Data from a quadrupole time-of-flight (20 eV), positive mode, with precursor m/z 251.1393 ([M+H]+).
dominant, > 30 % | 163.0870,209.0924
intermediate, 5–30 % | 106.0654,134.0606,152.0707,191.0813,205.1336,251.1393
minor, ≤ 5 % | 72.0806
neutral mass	250.1317
precursor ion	C13H19N2O3+
neutral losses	C3H6 (propene) to 209.0924; CH2O2 (formic acid (or H2O + CO)) to 205.1336; C4H8O2 (C4H8O2) to 163.0870
formula	C13H18N2O3
rdbe	6
smiles	CCc1ccnc(C(=O)N(CC(=O)O)C(C)C)c1
